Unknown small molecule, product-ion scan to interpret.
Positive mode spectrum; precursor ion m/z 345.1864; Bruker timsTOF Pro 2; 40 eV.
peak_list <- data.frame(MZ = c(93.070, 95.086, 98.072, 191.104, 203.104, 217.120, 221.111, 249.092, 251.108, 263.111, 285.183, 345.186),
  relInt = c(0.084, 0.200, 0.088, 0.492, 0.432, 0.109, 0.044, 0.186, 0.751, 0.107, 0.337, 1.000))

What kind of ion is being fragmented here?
[M+H]+
What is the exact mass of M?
344.1783
Formula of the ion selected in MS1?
C17H25N6S+
Identify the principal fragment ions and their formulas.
251.108 C10H15N6S+, 203.104 C9H11N6+, 191.104 C8H11N6+
Which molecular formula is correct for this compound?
C17H24N6S
Count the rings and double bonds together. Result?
9
Contained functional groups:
aniline nitrogen; thioether; pyrazole; pyrimidine
Deduced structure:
C1CCCC2(C1)CN(c1cc(-n3nc(C)cc3N)ncn1)CCS2
